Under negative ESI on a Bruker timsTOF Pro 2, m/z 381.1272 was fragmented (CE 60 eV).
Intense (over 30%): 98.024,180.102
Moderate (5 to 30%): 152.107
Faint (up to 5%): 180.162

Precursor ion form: [M+HCOO]-
Molecular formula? C14H19F3N2O4
Precursor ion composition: C15H20F3N2O6-
Which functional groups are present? carboxylic acid; amide; lactam; trifluoromethyl
Any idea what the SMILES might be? C1(C(=O)NC2CCC(C(=O)O)CC2)CC(=O)N(CC(F)(F)F)C1
Structure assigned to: 4-[5-oxo-1-(2,2,2-trifluoroethyl)pyrrolidine-3-amido]cyclohexane-1-carboxylic acid
